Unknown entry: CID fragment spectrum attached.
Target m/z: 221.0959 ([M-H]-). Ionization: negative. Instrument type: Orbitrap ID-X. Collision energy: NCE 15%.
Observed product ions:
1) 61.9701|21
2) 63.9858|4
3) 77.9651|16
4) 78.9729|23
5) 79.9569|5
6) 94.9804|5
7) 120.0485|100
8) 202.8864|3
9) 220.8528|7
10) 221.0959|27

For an [M-H]- ion, the uncharged species has mass 221.0959 + 1.0073 = 222.1032 Da.
There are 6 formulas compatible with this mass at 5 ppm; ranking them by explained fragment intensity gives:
C8H18N2O3S -2.9 ppm, 98%
C11H14F4 +0.1 ppm, 0%
C9H11FN6 +1.1 ppm, 0%
The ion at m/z 120.0485 discriminates the candidates: C8H18N2O3S gives C4H10NOS-, while C11H14F4 offers no subformula.
Final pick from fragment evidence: C8H18N2O3S, at -2.9 ppm, RDBE 1.
Major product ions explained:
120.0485 C4H10NOS-, loss of C4H7NO2
79.9569 O3S-, loss of C8H17N2
63.9858 H2NOS-, loss of C8H15NO2
61.9701 NOS-, loss of C8H17NO2
It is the C8H18N2O3S compound drawn as CCCCS(=N)(=O)CCC(N)C(=O)O.
Class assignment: Carboxylic acids and derivatives / Amino acids, peptides, and analogues
